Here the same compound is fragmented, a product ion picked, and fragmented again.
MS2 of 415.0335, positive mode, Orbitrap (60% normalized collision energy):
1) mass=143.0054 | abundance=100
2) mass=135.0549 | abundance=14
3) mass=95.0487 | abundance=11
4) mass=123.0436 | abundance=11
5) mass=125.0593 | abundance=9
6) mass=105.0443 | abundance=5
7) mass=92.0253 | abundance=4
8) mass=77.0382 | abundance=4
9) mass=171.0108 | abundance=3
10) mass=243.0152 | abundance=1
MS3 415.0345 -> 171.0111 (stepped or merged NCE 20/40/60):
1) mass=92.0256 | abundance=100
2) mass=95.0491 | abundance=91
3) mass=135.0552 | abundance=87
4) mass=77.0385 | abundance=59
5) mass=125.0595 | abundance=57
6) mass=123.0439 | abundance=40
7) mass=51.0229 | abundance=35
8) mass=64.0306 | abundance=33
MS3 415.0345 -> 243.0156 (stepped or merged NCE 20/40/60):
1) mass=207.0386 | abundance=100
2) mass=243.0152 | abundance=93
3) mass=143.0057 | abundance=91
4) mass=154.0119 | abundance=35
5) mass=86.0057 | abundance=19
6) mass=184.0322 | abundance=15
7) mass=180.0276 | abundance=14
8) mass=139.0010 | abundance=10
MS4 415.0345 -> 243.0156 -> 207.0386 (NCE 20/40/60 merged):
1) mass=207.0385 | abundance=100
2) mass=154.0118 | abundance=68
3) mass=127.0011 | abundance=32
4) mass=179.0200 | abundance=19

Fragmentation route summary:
C17H17ClFN2O3S2+ -(C10H10ClFN2S)-> C7H7O3S+
C17H17ClFN2O3S2+ -(C7H8O3S)-> C10H9ClFN2S+ -(ClH)-> C10H8FN2S+
adduct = [M+H]+
formula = C17H16ClFN2O3S2
smiles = COc1ccc(S(=O)(=O)N2CCN=C2SCc2c(F)cccc2Cl)cc1
